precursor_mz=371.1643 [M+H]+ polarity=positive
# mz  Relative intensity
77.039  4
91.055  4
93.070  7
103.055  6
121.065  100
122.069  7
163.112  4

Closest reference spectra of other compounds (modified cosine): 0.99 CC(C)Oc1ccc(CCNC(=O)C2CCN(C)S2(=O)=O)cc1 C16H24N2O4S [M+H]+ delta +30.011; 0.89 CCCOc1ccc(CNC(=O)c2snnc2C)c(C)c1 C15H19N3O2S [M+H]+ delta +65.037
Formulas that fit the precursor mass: C17H26N2O5S (+2.1 ppm), C17H27ClN4OS (-6.4 ppm), C14H22N6O6 (-8.3 ppm); 83 CHNOPSFCl formulas within 10 ppm
Empirical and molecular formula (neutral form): C17H26N2O5S
Key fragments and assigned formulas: 163.112 C11H15O+; 121.065 C8H9O+; 103.055 C8H7+; 93.070 C7H9+; 91.055 C7H7+; 77.039 C6H5+
Resolved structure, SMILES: CC(C)Oc1ccc(CCNS(=O)(=O)N2CCC(C(=O)O)CC2)cc1
MS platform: Bruker timsTOF Pro 2
CE: 40 eV
CCS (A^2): 179.0
